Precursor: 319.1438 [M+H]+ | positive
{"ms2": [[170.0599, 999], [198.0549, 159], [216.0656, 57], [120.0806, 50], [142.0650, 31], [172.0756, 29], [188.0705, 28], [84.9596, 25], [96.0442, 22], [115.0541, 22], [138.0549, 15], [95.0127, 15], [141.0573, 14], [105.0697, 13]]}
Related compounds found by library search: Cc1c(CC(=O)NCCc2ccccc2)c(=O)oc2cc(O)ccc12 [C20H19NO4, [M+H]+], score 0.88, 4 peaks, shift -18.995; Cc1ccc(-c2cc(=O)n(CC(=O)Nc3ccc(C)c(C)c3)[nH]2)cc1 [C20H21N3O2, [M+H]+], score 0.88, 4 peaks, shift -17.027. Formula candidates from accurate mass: C20H18N2O2 (-1.0 ppm), C12H22N4O4S (+1.1 ppm), C10H24F2N4OS2 (+1.8 ppm), C10H24FN2O6P (+2.9 ppm), C8H21F2N6O3P (-4.9 ppm); 22 CHNOPSFCl formulas within 5 ppm. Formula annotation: C20H18N2O2. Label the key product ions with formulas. 198.0549 C12H8NO2+, 170.0599 C11H8NO+, 142.0650 C10H8N+, 120.0806 C8H10N+. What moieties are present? amide; benzene ring; pyridine. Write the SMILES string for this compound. Cc1ccc(NC(=O)c2cccc(Oc3ccccn3)c2)cc1C. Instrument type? Orbitrap ID-X. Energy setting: NCE 60.
